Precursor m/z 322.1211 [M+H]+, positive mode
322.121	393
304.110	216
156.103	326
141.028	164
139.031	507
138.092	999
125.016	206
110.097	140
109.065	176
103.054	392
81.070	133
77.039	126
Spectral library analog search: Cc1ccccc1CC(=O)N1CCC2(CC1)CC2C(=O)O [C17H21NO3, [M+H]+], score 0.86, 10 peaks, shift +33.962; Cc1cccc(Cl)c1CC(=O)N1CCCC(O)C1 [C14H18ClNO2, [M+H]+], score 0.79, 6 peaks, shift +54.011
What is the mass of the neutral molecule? 321.1132
Candidate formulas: C18H15F4N (-0.7 ppm), C14H21ClFNO4 (-1.5 ppm), C17H20ClNO3 (+2.0 ppm), C15H19N3O3S (-2.8 ppm), C15H16FN3O4 (+4.2 ppm); 50 CHNOPSFCl formulas within 10 ppm
Which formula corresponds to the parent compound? C17H20ClNO3
Molecular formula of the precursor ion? C17H21ClNO3+
Structure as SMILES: O=C(O)C1CC12CCN(C(=O)CCc1ccccc1Cl)CC2
MS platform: Bruker timsTOF Pro 2
Which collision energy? stepped 20/40/60 eV
CCS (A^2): 173.1
